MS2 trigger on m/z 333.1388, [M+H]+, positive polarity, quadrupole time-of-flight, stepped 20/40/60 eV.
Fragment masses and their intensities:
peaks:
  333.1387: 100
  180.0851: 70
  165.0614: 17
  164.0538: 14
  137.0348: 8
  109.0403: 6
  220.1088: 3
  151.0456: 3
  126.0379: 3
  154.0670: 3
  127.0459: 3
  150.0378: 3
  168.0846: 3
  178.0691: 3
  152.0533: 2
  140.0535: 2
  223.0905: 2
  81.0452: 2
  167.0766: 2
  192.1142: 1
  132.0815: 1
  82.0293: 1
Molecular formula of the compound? C16H20N4O2S
Translate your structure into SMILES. CCc1csc(C2CCCN(C(=O)c3ccc(OC)nn3)C2)n1
State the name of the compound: 3-[3-(4-ethyl-1,3-thiazol-2-yl)piperidine-1-carbonyl]-6-methoxypyridazine
